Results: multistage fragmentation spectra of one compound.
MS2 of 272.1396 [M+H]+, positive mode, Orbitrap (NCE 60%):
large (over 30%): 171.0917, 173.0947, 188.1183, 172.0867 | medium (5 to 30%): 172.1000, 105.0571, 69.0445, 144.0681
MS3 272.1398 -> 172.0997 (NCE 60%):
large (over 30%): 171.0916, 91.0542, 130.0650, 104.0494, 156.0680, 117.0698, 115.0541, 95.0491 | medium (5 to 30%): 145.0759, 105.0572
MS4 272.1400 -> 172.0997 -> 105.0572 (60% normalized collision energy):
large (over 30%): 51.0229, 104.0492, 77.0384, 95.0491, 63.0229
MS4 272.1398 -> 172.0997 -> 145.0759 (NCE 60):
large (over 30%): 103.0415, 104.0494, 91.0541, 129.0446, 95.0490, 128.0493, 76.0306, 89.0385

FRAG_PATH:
C15H18N3O2+ -(C4H6NO2)-> C11H12N2+ -(C2H3)-> C9H9N2+
Which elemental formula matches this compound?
C15H17N3O2
Assigned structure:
CC(NC(=O)C1(O)CC1)c1ccc(-n2ccnc2)cc1
